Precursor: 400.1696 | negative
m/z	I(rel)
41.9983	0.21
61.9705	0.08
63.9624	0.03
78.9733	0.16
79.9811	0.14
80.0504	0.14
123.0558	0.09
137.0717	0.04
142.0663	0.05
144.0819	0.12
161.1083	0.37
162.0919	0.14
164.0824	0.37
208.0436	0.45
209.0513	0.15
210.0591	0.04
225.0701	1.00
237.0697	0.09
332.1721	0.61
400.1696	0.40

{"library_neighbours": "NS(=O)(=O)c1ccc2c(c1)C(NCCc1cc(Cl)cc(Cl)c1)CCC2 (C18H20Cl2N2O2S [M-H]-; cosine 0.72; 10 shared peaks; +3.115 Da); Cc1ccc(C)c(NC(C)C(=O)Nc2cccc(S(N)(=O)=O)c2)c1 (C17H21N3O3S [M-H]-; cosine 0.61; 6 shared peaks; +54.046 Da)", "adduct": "[M-H]-", "candidate_formulas": "C24H23F4N (+0.5 ppm), C21H27N3O3S (-1.1 ppm), C21H24F5NO (-2.3 ppm), C15H32ClN3O5S (+4.4 ppm), C13H25F6N3O4 (+4.9 ppm); 48 CHNOPSFCl formulas within 5 ppm", "formula": "C21H27N3O3S", "fragments": "225.0701 C10H13N2O2S-, 208.0436 C10H10NO2S-, 161.1083 C10H13N2-, 78.9733 HNO2S-, 41.9983 CNO-", "groups": "amide; secondary amine; sulfonamide; benzene ring", "smiles": "CN(C)C(=O)c1cccc(CCNC2CCCc3ccc(S(N)(=O)=O)cc32)c1", "instrument": "Orbitrap ID-X, MSn scans merged into one pseudo-MS2", "collision_energy": "stepped or merged NCE 20/40/45/60"}
